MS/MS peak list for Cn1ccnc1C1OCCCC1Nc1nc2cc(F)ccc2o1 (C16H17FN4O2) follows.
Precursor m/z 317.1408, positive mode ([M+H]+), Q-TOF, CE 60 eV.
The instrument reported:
data <- data.frame(peak_mz = c(137.0717, 95.0607, 96.0685, 83.0606, 81.0449, 123.0560, 97.0760, 109.0765, 107.0610, 135.0920, 121.0757, 120.0684, 165.1026, 109.0402, 147.0928, 119.0609),
  RelativeIntensity = c(100, 87, 78, 42, 22, 18, 17, 16, 15, 15, 13, 9, 9, 7, 7, 6),
  label = c(NA, "C5H7N2+", "C5H8N2+", "C4H7N2+", "C4H5N2+", NA, "C5H9N2+", "C6H9N2+", NA, "C8H11N2+", "C7H9N2+", "C7H8N2+", "C9H13N2O+", NA, NA, "C7H7N2+"))
